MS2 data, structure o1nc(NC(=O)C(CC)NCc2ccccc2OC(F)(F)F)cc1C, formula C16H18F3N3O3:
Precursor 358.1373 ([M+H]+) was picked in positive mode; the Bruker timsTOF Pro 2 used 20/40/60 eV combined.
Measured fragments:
s [over 30%] | 109.0456 175.0372 [C8H6F3O+] 232.0947 [C11H13F3NO+]
m [5 to 30%] | 83.0295 358.1375 [C16H19F3N3O3+]
w [up to 5%] | 99.0558 [C4H7N2O+] 273.0846 [C12H12F3N2O2+]
